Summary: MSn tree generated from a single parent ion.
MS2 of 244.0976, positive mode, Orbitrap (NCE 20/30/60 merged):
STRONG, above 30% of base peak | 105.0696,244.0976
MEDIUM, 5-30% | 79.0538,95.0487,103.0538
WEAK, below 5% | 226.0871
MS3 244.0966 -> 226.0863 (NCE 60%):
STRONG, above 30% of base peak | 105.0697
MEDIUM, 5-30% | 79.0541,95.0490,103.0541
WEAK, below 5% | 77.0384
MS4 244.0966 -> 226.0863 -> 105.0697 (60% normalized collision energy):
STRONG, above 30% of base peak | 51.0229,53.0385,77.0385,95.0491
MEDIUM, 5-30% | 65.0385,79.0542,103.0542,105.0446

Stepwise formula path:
C14H14NO3+ -(H2O)-> C14H12NO2+ -(C6H3NO2)-> C8H9+
Q: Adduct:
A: [M+H]+
Q: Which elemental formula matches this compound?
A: C14H13NO3
Q: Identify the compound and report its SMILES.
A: O=C(O)c1cccn(Cc2cccc(C)c2)c1=O
